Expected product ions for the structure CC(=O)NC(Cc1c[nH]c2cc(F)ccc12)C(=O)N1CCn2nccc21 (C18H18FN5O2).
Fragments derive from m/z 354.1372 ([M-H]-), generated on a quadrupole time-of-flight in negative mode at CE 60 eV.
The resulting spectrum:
Strong, >30%: 106.0411 [C5H4N3-]	108.0570 [C5H6N3-] | Medium, 5-30%: 81.0463 [C4H5N2-]	98.0248 [C4H4NO2-]
